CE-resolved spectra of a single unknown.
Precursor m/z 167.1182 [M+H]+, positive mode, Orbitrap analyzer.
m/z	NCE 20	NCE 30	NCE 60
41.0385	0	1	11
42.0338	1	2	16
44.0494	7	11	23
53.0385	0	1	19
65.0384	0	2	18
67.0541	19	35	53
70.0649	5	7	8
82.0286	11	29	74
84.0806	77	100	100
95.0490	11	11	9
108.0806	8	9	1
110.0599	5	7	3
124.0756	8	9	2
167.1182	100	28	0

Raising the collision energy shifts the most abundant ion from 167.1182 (C9H15N2O+) to 84.0806 (C5H10N+).
- For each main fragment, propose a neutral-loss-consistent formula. 95.0490 C6H7O+, 84.0806 C5H10N+, 82.0286 C4H4NO+, 67.0541 C5H7+, 65.0384 C5H5+, 53.0385 C4H5+, 44.0494 C2H6N+, 42.0338 C2H4N+
- Neutral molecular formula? C9H14N2O
- Translate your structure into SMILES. Cc1cc(C2CCCN2C)on1
